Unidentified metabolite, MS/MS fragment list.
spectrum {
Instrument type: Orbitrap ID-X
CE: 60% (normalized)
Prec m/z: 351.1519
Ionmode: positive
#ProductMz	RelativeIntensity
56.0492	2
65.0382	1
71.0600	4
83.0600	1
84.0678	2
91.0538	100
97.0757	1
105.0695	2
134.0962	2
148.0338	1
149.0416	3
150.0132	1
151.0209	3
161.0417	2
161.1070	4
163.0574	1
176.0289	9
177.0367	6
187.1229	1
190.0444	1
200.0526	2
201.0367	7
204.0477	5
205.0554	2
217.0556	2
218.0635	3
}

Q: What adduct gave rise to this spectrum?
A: [M+H]+
Q: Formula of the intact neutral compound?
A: C21H22N2OS
Q: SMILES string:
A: Cc1ccc2scc(N3CCN(Cc4ccccc4)CC3)c(=O)c2c1
